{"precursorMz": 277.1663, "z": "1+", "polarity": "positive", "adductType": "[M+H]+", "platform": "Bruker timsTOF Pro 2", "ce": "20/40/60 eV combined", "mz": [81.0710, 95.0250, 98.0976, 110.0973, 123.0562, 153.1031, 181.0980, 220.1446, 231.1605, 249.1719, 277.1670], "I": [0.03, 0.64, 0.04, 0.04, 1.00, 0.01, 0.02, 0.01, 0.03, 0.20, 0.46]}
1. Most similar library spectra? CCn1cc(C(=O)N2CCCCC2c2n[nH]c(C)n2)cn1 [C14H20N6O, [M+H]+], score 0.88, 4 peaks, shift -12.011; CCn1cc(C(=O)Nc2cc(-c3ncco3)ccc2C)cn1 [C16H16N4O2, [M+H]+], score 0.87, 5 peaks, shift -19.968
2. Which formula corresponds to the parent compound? C14H20N4O2
3. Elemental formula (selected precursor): C14H21N4O2+
4. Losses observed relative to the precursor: CO (carbon monoxide) to 249.1719
5. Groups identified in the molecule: amide; lactam; piperazine; pyrazole
6. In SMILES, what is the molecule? CCn1cc(C(=O)N2CC(=O)NC3CCCCC32)cn1
